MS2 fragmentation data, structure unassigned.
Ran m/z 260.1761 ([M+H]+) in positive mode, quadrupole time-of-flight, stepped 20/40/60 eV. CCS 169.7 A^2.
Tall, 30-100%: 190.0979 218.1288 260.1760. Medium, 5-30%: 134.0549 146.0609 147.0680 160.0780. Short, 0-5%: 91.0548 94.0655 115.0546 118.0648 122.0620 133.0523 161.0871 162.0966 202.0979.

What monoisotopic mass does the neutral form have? 259.1685
What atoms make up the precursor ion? C15H22N3O+
Major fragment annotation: 218.1288 C12H16N3O+, 202.0979 C11H12N3O+, 190.0979 C10H12N3O+, 122.0620 C7H8NO+
Which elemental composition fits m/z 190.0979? C10H12N3O+
Suggest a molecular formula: C15H21N3O
Double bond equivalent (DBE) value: 7
Canonical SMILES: CCCOc1cncc(-c2c(C)nn(CC)c2C)c1
Name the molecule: 3-(1-ethyl-3,5-dimethyl-1H-pyrazol-4-yl)-5-propoxypyridine
